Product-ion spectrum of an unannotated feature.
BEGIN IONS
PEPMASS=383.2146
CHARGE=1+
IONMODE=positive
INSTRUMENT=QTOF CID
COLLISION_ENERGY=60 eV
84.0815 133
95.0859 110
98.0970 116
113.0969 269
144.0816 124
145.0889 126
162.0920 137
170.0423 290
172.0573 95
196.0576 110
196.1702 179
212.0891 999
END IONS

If [M+H]+ is correct, the neutral compound is 383.2146 - 1.0073 = 382.2073 Da.
10 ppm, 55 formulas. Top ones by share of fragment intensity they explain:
C15H26N8O4 -1.0 ppm, 100%
C20H28F2N2O3 +1.4 ppm, 100%
C23H27FN2O2 +4.4 ppm, 100%
Explained-intensity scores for C20H28F2N2O3 and C15H26N8O4 are indistinguishable; the molecular formula is C20H28F2N2O3 (+1.4 ppm, RDBE 7).
The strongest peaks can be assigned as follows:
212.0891 C11H12F2NO+, loss of C9H17NO2
196.1702 C12H22NO+, loss of C8H7F2NO2
196.0576 C10H8F2NO+, loss of C10H21NO2
170.0423 C8H6F2NO+, loss of C12H23NO2
145.0889 C10H11N+, loss of C10H18F2NO3
113.0969 C7H13O+, loss of C13H16F2N2O2
98.0970 C6H12N+, loss of C14H17F2NO3
95.0859 C7H11+, loss of C13H18F2N2O3
84.0815 C5H10N+, loss of C15H19F2NO3; tetrahydropyridinium (piperidine type)
Candidate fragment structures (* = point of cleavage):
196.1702 *CCCC(*)N(C)CCC1CCOCC1
196.0576 *CCCN(*)c1ccc(OC(F)F)cc1
170.0423 *CN(*)c1ccc(OC(F)F)cc1
113.0969 *CCC1CCOCC1
Answer: C20H28F2N2O3, CN(CCC1CCOCC1)C1CCCN(c2ccc(OC(F)F)cc2)C1=O
Stereochemical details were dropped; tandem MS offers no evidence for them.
